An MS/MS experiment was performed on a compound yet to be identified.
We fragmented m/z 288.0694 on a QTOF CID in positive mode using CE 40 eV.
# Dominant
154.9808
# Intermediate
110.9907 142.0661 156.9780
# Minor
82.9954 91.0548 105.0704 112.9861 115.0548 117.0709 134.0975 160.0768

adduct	[M+H]+
neutral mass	287.0616
precursor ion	C15H14NO3S+
formula	C15H13NO3S
rdbe	10
smiles	O=C(O)c1ccc(C(=O)N2CCc3ccccc3C2)s1
